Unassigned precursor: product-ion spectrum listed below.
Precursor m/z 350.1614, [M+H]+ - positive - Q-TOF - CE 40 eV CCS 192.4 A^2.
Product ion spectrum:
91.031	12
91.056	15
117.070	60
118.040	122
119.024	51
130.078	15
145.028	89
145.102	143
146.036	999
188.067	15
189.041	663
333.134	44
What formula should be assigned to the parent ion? C19H20N5O2+. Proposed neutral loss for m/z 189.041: C11H15N. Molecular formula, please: C19H19N5O2. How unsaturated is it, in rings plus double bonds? 13. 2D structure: CC1CC1C(NC(=O)c1ccnc2c(C(N)=O)cnn12)c1ccccc1.
